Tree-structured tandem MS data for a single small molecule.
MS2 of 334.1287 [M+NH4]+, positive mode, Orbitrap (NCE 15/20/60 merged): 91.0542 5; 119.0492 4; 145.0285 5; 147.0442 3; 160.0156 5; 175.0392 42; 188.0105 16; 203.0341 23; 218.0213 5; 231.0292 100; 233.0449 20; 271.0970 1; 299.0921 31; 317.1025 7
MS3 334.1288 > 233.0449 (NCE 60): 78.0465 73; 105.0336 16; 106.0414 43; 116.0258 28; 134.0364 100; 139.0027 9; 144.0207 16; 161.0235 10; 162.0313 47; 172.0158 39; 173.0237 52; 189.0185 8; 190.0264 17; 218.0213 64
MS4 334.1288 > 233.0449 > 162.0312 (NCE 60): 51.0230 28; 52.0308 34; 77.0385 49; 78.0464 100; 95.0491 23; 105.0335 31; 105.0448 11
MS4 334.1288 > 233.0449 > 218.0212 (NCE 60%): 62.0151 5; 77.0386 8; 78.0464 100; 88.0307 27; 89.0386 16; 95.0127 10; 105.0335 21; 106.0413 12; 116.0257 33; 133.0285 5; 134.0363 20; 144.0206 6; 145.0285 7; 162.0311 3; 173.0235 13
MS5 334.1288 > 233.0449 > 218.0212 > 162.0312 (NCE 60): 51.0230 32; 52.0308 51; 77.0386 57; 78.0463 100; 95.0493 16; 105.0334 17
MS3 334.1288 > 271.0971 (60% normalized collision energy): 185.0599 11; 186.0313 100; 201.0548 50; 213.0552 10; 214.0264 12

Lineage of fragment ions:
C17H20NO6+ -(C5H11NO)-> C12H9O5+ -(CH3)-> C11H6O5+ -(C2O2)-> C9H6O3+
C17H20NO6+ -(CH5NO2)-> C16H15O4+
Q: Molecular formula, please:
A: C17H16O6
Q: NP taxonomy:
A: Shikimates and Phenylpropanoids > Coumarins
Q: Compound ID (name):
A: Apaensin
Q: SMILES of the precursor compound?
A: c12ccoc1c(OC)c1oc(=O)ccc1c2OCC(O)C(=C)C
Q: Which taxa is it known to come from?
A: Angelica dahurica
